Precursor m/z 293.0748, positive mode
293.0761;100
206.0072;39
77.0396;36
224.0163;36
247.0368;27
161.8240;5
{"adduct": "[M+H-CH3OH]+", "formula": "C15H17FN2O3S", "fragments": "206.0072 C10H5FNOS+", "smiles": "COCCC(CO)NC(=O)c1csc(-c2ccccc2F)n1", "instrument": "Bruker timsTOF Pro 2", "collision_energy": "20/40/60 eV combined", "ccs": "163.8"}
